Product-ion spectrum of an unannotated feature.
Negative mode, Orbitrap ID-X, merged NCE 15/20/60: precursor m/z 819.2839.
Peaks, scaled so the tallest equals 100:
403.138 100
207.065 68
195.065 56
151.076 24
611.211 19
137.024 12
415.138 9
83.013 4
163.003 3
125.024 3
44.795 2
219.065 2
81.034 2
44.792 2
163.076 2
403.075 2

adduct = [M-H]-
formula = C43H48O16
smiles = CCCC(=O)c1c(O)c(CC2=C(O)C(C)(C)C(=O)C(C(C)=O)=C2O)c(O)c(Cc2c(O)c(CC3=C(O)C(C)(C)C(=O)C(C(C)=O)=C3O)c(O)c(C(=O)CCC)c2O)c1O
name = Dryocrassin ABBA
